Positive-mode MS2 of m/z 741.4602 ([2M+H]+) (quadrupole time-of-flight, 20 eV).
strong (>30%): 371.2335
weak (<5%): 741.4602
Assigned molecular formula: C22H30N2O3
